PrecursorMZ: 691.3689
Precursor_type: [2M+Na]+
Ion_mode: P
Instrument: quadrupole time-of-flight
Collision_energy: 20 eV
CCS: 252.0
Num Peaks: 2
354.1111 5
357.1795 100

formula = C18H26N2O4
fragments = 357.1795 C18H26N2NaO4+
